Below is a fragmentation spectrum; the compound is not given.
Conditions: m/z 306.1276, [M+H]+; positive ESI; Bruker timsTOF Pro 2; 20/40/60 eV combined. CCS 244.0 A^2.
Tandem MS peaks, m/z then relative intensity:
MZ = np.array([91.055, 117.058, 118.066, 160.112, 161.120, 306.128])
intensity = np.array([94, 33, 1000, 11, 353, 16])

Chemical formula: C15H19N3O2S. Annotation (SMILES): CC(C)C1CN(S(=O)(=O)c2ccn(C)n2)c2ccccc21.
